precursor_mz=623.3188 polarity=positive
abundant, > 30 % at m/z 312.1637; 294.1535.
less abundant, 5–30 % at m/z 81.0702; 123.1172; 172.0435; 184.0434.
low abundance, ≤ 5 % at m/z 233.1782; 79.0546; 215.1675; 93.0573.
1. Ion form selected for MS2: [2M+H]+
2. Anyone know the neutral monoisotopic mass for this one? 311.1555
3. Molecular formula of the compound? C16H25NO3S
4. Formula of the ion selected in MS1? C32H51N2O6S2+
5. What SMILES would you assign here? CS(=O)(=O)c1ccc(NCCCC2CCCCC2O)cc1
6. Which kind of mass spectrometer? Bruker timsTOF Pro 2
7. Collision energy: stepped 20/40/60 eV
8. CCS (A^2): 245.3
